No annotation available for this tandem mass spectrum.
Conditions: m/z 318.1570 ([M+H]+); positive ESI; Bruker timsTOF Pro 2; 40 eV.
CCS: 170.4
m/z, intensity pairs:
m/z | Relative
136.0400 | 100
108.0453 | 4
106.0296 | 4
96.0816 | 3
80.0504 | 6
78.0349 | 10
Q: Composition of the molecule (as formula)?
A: C15H19N5O3
Q: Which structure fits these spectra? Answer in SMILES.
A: COc1ncccc1C(=O)N1CCCC(O)(Cn2ccnn2)C1
